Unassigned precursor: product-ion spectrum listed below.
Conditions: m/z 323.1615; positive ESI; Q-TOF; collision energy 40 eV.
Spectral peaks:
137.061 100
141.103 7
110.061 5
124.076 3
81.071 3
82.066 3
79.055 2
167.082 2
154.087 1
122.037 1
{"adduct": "[M+H]+", "formula": "C16H22N2O5", "smiles": "o1c(C(=O)N2CC(C(=O)NC)CCC2C(=O)O)cc(C)c1CC"}
